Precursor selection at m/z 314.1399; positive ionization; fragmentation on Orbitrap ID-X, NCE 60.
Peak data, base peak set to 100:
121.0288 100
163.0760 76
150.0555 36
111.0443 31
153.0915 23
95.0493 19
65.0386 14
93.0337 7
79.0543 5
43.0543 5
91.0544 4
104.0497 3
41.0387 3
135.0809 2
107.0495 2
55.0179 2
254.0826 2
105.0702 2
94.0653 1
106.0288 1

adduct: [M+H]+
formula: C18H19NO4
fragments: 163.0760 C10H11O2+, 150.0555 C8H8NO2+, 121.0288 C7H5O2+
smiles: C1COc2cc(NC(=O)c3cccc(OCCC)c3)ccc2O1
